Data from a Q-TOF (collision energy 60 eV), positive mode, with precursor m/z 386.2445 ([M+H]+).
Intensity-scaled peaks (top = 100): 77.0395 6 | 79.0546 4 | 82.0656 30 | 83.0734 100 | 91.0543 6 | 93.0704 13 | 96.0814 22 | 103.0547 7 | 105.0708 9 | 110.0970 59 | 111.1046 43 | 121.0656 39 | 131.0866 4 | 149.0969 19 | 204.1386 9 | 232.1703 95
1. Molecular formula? C22H31N3O3
2. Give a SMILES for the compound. CCc1cccc(OCCN2CCCCC2c2nnc(C3CCOCC3)o2)c1
